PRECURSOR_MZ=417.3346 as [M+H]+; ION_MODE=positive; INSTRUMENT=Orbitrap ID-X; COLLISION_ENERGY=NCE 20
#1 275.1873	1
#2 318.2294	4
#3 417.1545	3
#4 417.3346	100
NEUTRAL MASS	416.3264
FORMULA	C23H40N6O
PRECURSOR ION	C23H41N6O+
FRAGMENTS	318.2294 C17H28N5O+
GROUPS	amide, tertiary amine, piperidine, pyrimidine
NAME	N-[2-(AZEPAN-1-YL)ETHYL]-3-{1-[6-(PROPYLAMINO)PYRIMIDIN-4-YL]PIPERIDIN-3-YL}PROPANAMIDE
SMILES	CCCNc1cc(N2CCCC(CCC(=O)NCCN3CCCCCC3)C2)ncn1
